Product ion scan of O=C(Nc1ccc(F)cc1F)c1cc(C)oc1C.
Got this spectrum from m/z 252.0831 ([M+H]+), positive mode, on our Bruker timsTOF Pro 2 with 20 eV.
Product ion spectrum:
	{252.0836, 61}
	{156.0268, 11}
	{128.0317, 7}
	{123.0448, 100}
	{97.0654, 50}
Ion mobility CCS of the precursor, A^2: 152.3
